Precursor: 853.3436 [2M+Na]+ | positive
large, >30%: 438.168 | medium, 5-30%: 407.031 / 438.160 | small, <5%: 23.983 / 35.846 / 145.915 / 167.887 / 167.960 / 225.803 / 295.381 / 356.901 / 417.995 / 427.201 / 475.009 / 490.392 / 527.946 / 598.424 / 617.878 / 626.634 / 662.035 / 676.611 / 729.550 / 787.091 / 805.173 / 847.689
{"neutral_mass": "415.1775", "formula": "C21H26ClN5O2", "instrument": "Bruker timsTOF Pro 2", "collision_energy": "20/40/60 eV combined", "ccs": "289.2"}
